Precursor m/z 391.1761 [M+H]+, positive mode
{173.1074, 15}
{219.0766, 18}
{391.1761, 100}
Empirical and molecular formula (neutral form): C22H22N4O3
Determine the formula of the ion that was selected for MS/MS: C22H23N4O3+
Structure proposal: Cc1nn(CCNC(=O)Cn2c(=O)oc3ccccc32)c(C)c1-c1ccccc1
Instrument: Orbitrap ID-X
Energy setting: 20% (normalized)
